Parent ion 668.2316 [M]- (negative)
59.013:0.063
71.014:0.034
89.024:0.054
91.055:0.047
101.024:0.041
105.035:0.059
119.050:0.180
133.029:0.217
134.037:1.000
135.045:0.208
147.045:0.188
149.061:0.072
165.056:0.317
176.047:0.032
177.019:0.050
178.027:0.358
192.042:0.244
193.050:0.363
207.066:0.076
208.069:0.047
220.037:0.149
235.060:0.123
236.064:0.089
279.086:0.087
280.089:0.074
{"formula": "C31H40O16", "fragments": "193.050 C10H9O4-; 178.027 C9H6O4-; 134.037 C8H6O2-", "class": "Prenol lipids / Terpene glycosides", "smiles": "COc1ccc(C=CC(=O)OC2C(C)OC(OC3C=C(CO)C4C(OC5OC(CO)C(O)C(O)C5O)OC=CC34)C(O)C2O)cc1O", "name": "Scropheanoside I", "instrument": "Orbitrap ID-X, MSn scans merged into one pseudo-MS2", "collision_energy": "NCE 20/30/40/60 merged"}
